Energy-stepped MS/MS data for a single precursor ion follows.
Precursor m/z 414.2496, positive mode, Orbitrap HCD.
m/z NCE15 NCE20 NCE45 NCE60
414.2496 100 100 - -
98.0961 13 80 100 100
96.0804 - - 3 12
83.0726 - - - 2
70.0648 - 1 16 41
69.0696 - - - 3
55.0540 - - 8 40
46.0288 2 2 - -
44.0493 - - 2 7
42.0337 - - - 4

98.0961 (C6H12N+) becomes the base peak at high energy, while 414.2496 (C22H32N5O3+) holds that role at low energy.
ADDUCT	[M+H]+
FRAGMENTS	98.0961 C6H12N+; 96.0804 C6H10N+; 70.0648 C4H8N+; 55.0540 C4H7+
FORMULA	C22H31N5O3
SMILES	CCn1c(=O)[nH]c2cc(C(=O)N(C)C3CCN(C4CCN(C)CC4)C3)ccc2c1=O
